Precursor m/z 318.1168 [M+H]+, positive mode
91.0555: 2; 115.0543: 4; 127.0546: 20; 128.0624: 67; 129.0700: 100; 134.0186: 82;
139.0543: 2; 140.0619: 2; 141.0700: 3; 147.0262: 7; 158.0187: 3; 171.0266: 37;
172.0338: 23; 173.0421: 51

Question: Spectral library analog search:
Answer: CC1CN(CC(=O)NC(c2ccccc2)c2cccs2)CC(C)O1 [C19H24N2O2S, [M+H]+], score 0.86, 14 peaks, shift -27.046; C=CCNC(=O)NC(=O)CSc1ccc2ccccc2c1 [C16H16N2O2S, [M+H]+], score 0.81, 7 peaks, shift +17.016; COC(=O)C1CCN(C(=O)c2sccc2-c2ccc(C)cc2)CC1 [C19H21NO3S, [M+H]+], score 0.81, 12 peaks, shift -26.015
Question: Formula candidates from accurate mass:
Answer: C12H22F3NOS2 (+0.1 ppm), C11H18F3NO6 (+2.8 ppm), C17H19NO3S (+3.0 ppm), C11H19ClF3N3O2 (-7.1 ppm); 47 CHNOPSFCl formulas within 10 ppm
Question: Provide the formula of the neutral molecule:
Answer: C17H19NO3S
Question: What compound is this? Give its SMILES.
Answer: COC(=O)C1CC(O)CN1Cc1cc(-c2ccccc2)cs1
Question: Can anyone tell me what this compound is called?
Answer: methyl (2S,4S)-4-hydroxy-1-[(4-phenylthiophen-2-yl)methyl]pyrrolidine-2-carboxylate
Question: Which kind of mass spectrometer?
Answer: Bruker timsTOF Pro 2
Question: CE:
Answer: 60 eV
Question: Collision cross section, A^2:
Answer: 176.6
